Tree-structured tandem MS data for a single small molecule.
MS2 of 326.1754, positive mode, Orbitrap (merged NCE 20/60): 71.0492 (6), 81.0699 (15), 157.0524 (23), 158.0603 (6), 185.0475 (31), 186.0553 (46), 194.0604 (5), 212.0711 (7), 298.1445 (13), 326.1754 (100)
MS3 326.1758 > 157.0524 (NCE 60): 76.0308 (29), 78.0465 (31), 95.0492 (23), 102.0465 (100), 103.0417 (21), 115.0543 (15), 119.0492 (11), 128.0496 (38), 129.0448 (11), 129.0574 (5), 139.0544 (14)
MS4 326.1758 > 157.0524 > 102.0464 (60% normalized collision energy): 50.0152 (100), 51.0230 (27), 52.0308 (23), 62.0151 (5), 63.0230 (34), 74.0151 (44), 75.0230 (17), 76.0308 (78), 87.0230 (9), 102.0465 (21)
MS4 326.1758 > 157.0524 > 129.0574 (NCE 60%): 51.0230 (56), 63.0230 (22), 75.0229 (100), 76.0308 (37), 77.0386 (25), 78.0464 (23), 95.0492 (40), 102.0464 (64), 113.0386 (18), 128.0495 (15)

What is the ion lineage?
C20H24NO3+ -(C10H17O2)-> C10H7NO+ -(C2HNO)-> C8H6+
C20H24NO3+ -(C10H17O2)-> C10H7NO+ -(CO)-> C9H7N+
ADDUCT	[M+H]+
FORMULA	C20H23NO3
SMILES	COC1CCC(C(=O)c2ccc3nc4c(cc3c2)CCCO4)CC1
